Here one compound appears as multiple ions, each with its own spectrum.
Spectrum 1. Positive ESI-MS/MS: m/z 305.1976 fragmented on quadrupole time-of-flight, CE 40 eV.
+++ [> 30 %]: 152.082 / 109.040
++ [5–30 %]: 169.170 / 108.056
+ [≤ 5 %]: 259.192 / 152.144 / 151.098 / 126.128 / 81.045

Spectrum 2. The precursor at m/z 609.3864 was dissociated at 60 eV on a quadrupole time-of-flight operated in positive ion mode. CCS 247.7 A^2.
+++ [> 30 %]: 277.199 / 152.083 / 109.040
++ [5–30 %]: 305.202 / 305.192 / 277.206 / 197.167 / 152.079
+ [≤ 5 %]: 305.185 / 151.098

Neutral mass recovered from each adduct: 304.1903 from 305.1976 as [M+H]+, 304.1896 from 609.3864 as [2M+H]+.
Give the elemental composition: C16H24N4O2. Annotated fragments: from the [2M+H]+ precursor, 152.083 C7H10N3O+, 151.098 C7H11N4+, 109.040 C5H5N2O+. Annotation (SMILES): Cc1nc(C(=O)N2CCNC(=O)C2CC2CCCCC2)c[nH]1.
